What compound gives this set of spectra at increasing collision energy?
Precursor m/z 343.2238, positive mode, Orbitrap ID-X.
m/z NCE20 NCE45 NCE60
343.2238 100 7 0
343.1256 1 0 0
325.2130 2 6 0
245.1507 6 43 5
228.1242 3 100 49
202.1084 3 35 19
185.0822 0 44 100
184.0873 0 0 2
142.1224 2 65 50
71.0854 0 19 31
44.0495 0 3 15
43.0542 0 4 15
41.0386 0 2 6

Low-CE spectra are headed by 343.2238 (C18H27N6O+); high-CE spectra are headed by 185.0822 (C10H9N4+).
1. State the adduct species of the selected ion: [M+H]+
2. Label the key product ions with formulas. 245.1507 C12H17N6+, 228.1242 C12H14N5+, 202.1084 C10H12N5+, 185.0822 C10H9N4+, 142.1224 C8H16NO+, 71.0854 C5H11+, 44.0495 C2H6N+, 43.0542 C3H7+
3. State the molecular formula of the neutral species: C18H26N6O
4. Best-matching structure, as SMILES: CCC(CC)C(=O)NCCNc1ccc(Nc2cccc(C)n2)nn1
